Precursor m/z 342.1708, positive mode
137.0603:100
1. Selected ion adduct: [M+H]+
2. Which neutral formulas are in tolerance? C20H23NO4 (+2.4 ppm), C10H22ClF2N9 (-5.7 ppm), C13H28FN3O2S2 (+8.3 ppm), C13H28NO7P (+9.3 ppm); 40 CHNOPSFCl formulas within 10 ppm
3. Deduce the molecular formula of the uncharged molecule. C20H23NO4
4. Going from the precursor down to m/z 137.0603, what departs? C12H15NO2
5. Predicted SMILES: CCc1cc(C)c(C(=O)N2CCC(C(=O)O)(c3ccccc3)CC2)o1
6. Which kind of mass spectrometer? Bruker timsTOF Pro 2
7. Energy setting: 40 eV
8. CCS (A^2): 183.5
